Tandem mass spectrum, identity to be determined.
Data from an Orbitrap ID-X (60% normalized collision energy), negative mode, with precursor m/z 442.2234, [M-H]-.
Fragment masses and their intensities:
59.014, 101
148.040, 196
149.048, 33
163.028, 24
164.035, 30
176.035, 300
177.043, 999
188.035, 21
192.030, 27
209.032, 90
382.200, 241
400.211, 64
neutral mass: 443.2308
precursor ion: C25H32NO6-
fragments: 382.200 C23H28NO4-, 177.043 C9H7NO3-, 176.035 C9H6NO3-, 148.040 C8H6NO2-, 59.014 C2H3O2-
neutral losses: C2H4O2 (acetic acid) to 382.200
diagnostic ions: 59.014 = acetate or sugar cross-ring ion
formula: C25H33NO6
class: Isoindoles and derivatives / Isoindoles
smiles: CC(=O)OC1CC2(C)C(CCC(C)C23Cc2c(O)cc4c(c2O3)CNC4=O)C(C)(C)C1O
name: Stachyin A
